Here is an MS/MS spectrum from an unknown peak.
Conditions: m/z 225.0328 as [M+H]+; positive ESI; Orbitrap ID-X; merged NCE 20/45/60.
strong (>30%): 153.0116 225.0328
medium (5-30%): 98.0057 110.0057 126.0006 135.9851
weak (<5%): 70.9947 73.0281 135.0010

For [M+H]+ the neutral molecule weighs 225.0328 - 1.0073 = 224.0255.
9 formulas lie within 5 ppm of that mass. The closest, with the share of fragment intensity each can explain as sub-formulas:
C9H8N2O3S -0.2 ppm, 100%
C7H10F2N2S2 +0.8 ppm, 12%
C8H10ClFO4 +1.6 ppm, 67%
C7H10FO5P +2.4 ppm, 3%
C6H6F2N2O5 +4.7 ppm, 3%
Anyone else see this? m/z 135.9851 fits C6H2NOS+ from C9H8N2O3S but nothing from C8H10ClFO4.
Most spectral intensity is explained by C9H8N2O3S; it sits at -0.2 ppm with RDBE 7.
So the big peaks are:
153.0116 C6H5N2OS+, loss of C3H4O2
135.9851 C6H2NOS+, loss of C3H7NO2
135.0010 C6H3N2S+, loss of C3H6O3
73.0281 C3H5O2+, loss of C6H4N2OS
Bond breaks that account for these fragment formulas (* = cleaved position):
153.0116 *n1cnc2ccsc2c1=O
73.0281 *CCC(=O)O
Candidate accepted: O=C(O)CCn1cnc2ccsc2c1=O, C9H8N2O3S.
